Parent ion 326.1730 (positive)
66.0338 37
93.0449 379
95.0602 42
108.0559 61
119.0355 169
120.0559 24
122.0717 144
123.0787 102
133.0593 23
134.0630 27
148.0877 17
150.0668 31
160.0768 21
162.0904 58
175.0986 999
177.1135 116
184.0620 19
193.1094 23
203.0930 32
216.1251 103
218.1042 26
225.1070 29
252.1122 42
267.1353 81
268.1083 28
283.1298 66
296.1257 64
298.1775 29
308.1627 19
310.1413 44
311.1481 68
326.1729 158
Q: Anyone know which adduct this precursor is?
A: [M+H]+
Q: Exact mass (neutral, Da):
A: 325.1651
Q: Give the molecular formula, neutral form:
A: C16H19N7O
Q: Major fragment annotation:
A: 175.0986 C9H11N4+; 119.0355 C5H3N4+; 93.0449 C5H5N2+
Q: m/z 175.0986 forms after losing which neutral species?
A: C7H9N3O
Q: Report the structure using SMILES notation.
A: CN(Cc1cnccn1)C(=O)c1cc(C(C)(C)C)n2ncnc2n1
Q: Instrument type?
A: Bruker timsTOF Pro 2
Q: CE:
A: 40 eV
Q: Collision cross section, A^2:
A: 178.4
